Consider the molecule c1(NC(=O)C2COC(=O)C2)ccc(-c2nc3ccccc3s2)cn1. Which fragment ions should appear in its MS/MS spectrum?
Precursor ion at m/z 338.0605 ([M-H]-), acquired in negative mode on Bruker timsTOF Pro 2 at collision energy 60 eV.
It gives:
> 30 %:
158.0073,199.0337
5–30 %:
226.0449 [C12H8N3S-],148.0226,99.0081 [C4H3O3-],134.0062 [C7H4NS-]
≤ 5 %:
224.0282 [C12H6N3S-],118.0416
